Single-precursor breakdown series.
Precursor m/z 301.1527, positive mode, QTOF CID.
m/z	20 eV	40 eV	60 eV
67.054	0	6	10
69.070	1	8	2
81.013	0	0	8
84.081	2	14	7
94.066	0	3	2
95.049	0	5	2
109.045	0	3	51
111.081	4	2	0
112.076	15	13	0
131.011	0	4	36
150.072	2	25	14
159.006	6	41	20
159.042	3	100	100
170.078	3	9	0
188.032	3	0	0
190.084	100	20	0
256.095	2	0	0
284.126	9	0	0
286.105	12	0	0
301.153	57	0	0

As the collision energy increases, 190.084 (C9H11F3N+) gives way to 159.042 (C8H6F3+) as the dominant ion.
Adduct: [M+H]+
Fragments: 190.084 C9H11F3N+; 159.042 C8H6F3+; 150.072 C9H9FN+; 112.076 C6H10NO+; 109.045 C7H6F+; 84.081 C5H10N+
Formula: C15H19F3N2O
Smiles: CN(Cc1ccccc1C(F)(F)F)C(=O)C1CCCC1N
